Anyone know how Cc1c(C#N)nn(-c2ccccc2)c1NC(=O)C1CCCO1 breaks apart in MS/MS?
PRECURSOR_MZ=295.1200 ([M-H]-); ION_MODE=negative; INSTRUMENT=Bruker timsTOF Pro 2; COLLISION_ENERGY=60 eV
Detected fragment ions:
- over 30%: 131.036,147.031,208.039,223.063
- 5 to 30%: 93.035,117.046,121.052,195.057
